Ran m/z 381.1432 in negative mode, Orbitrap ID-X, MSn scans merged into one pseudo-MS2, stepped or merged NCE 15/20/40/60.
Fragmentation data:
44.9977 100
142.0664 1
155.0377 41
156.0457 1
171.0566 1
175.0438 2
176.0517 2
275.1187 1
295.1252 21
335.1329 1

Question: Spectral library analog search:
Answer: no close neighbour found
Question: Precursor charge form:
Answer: [M+HCOO]-
Question: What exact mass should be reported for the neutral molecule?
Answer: 336.1449
Question: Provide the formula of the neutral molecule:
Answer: C18H19F3N2O
Question: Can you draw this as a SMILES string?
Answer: NC(CNC(=O)CC(c1ccccc1)C(F)(F)F)c1ccccc1
